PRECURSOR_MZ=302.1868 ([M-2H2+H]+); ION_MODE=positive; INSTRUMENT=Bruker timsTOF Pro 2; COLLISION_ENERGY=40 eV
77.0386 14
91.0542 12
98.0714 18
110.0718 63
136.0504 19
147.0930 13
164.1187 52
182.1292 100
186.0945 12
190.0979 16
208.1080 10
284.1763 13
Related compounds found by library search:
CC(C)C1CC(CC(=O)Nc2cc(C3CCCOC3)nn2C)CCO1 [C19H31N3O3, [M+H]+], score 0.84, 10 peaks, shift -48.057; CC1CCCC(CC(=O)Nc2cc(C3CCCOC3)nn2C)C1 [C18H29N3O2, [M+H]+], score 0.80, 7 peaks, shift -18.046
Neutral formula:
C17H27N3O2
Main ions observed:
182.1292 C9H16N3O+; 164.1187 C9H14N3+; 147.0930 C9H11N2+; 91.0542 C7H7+; 77.0386 C6H5+
Write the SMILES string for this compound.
CC(NC(=O)CCN1CCN(CCO)CC1)c1ccccc1
